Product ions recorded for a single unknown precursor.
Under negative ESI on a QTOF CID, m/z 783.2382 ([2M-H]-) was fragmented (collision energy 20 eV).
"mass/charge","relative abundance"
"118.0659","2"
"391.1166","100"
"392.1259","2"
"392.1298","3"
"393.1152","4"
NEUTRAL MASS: 392.1228
PRECURSOR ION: C38H47N4O6S4-
FORMULA: C19H24N2O3S2
RDBE: 9
GROUPS: amide, sulfonamide, benzene ring, thiophene
SMILES: CC(c1ccc(S(N)(=O)=O)cc1)N(C)C(=O)c1cc2c(s1)CCCCC2
NAME: N-methyl-N-[1-(4-sulfamoylphenyl)ethyl]-4H,5H,6H,7H,8H-cyclohepta[b]thiophene-2-carboxamide
